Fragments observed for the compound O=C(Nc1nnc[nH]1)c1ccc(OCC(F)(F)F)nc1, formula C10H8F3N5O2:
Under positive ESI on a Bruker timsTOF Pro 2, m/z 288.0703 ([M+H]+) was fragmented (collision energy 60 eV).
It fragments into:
over 30%: 93.0214 | 5 to 30%: 66.0106,78.0341,89.0201,95.0137,101.0206,107.0371,128.0314,136.0373,148.0375,176.0324,204.0273
